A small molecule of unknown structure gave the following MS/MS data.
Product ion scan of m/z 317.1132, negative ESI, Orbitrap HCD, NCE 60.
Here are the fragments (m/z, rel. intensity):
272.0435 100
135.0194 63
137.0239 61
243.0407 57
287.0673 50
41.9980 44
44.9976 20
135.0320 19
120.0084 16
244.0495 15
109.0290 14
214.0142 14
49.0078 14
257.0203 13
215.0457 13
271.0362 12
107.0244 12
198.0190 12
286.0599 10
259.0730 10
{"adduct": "[M-H]-", "formula": "C16H18N2O5", "smiles": "COc1ccc(NC(=O)c2cc(OC)c(OC)c(OC)c2)cn1", "name": "3,4,5-trimethoxy-N-(6-methoxypyridin-3-yl)benzamide"}
